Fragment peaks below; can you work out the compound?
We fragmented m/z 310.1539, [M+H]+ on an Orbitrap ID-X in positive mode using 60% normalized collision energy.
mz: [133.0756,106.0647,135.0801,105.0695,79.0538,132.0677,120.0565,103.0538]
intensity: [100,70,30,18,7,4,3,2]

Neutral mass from [M+H]+: 310.1539 - 1.0073 = 309.1466 Da.
Accurate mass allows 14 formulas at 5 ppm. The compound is C18H19N3O2 (-3.6 ppm, 11 rings plus double bonds).
Interpretation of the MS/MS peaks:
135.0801 C9H11O+, loss of C9H9N3O
133.0756 C8H9N2+, loss of C10H11NO2
106.0647 C7H8N+, loss of C11H12N2O2
105.0695 C8H9+, loss of C10H11N3O2
79.0538 C6H7+, loss of C12H13N3O2
Bond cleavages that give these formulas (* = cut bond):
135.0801 *CCc1cccc(OC)c1
133.0756 *Nc1c[nH]c2ccccc12
105.0695 *CCc1cccc(*)c1
79.0538 *c1cccc(*)c1
The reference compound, COc1cccc(CCNC(=O)Nc2c[nH]c3ccccc23)c1, has the formula C18H19N3O2.
